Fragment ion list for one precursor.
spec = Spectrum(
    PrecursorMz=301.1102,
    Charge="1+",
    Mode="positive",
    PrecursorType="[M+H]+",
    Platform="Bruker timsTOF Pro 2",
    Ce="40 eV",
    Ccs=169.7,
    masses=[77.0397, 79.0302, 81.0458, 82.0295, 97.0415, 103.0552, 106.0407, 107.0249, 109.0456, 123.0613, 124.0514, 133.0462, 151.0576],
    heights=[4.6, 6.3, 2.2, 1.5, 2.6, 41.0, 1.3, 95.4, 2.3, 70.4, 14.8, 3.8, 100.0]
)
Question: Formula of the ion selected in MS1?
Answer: C15H14FN4O2+
Question: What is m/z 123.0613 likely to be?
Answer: C8H8F+
Question: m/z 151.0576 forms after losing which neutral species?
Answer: C6H6N4O
Question: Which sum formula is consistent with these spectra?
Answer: C15H13FN4O2
Question: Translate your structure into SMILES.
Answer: c1cc2c(cc1F)C(Nc1ncnc3onc(C)c13)CCO2
